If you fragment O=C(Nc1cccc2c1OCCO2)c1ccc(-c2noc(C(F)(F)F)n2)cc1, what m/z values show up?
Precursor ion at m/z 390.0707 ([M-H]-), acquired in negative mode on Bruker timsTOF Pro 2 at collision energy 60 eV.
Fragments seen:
68.996 : 6 CF3- | 87.000 : 6 | 116.037 : 2 | 116.039 : 4 | 136.998 : 100 C3F3N2O- | 142.040 : 3 C8H4N3- | 142.042 : 3 | 209.059 : 4 |
236.045 : 5 | 236.048 : 6 | 264.041 : 2 C14H6N3O3-
Ion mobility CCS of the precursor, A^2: 192.9
